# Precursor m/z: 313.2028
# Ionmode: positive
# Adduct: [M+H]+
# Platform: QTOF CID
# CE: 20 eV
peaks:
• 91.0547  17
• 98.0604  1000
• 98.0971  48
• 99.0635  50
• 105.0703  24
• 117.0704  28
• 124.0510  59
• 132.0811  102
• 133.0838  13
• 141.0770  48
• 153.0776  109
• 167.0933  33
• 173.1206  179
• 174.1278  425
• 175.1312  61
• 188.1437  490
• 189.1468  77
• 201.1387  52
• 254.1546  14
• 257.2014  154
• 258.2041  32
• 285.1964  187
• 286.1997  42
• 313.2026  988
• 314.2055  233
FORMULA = C18H24N4O
SMILES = Cc1c(C(=O)N2CCC(C)(C)C(c3ccccc3)C2)nnn1C
NAME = 1-(1,5-dimethyl-1H-1,2,3-triazole-4-carbonyl)-4,4-dimethyl-3-phenylpiperidine
